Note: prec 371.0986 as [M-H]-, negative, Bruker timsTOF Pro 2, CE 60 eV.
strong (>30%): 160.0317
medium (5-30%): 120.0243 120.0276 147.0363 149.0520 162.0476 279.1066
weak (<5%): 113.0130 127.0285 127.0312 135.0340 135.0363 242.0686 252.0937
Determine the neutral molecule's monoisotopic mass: 372.1056. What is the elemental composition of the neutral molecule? C18H17FN4O2S. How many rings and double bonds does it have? 12. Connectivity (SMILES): c1ccc(N2CCCS2(=O)=O)cc1CNc1ncnc2ccc(F)cc12.
